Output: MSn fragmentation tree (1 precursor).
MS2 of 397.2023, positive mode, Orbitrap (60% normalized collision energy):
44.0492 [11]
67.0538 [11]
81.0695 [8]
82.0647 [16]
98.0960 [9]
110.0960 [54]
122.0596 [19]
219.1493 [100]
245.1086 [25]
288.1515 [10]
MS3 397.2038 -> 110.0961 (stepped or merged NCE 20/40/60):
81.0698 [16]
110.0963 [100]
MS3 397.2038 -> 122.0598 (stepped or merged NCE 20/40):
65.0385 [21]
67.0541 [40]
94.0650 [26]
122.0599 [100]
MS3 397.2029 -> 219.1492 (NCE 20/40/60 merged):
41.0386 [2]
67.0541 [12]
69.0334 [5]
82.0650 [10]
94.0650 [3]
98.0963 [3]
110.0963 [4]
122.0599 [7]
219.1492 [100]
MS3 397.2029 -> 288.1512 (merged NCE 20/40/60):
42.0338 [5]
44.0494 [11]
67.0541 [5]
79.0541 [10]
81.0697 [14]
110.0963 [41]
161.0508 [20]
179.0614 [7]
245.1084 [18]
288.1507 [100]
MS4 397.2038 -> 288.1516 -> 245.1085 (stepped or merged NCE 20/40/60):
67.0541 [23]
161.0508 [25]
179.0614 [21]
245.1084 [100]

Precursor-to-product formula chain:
C22H26FN4O2+ -(C15H14FN3O2)-> C7H12N+
C22H26FN4O2+ -(C15H18FN3O)-> C7H8NO+
C22H26FN4O2+ -(C9H7FN2O)-> C13H19N2O+
C22H26FN4O2+ -(C6H7NO)-> C16H19FN3O+ -(C2H5N)-> C14H14FN2O+
Question: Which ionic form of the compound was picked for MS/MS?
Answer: [M+H]+
Question: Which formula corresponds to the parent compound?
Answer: C22H25FN4O2
Question: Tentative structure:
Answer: C1(Cn2c(C)nc3cc(F)ccc3c2=O)CCN(Cc2cc(C3CC3)on2)CC1
